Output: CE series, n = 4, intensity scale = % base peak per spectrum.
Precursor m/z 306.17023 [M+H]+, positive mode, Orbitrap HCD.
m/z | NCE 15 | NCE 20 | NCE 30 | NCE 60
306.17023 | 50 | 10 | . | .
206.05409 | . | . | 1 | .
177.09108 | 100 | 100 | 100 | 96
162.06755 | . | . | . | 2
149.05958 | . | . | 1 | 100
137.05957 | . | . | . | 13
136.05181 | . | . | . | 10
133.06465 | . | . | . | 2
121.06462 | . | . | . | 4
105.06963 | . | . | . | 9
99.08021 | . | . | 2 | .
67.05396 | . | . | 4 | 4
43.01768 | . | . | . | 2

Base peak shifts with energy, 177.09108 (C11H13O2+) first, then 149.05958 (C9H9O2+) at the top of the ramp.
formula: C17H23NO4
smiles: CC(C)(C(=O)NC1CCOCC1)c1ccc2c(c1)OCCO2
